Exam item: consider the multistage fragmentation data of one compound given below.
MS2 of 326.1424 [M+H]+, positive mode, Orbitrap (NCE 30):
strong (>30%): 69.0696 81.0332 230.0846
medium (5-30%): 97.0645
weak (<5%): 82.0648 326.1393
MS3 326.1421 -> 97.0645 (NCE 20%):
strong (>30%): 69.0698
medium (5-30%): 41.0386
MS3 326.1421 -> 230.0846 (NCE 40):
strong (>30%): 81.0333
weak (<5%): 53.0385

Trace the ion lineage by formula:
C16H24NO4S+ -(C10H15NO3S)-> C6H9O+
C16H24NO4S+ -(C6H8O)-> C10H16NO3S+
Formula	C16H23NO4S
Smiles	C1(S(=O)(=O)Cc2ccco2)CCN(C(=O)C2CCCC2)CC1
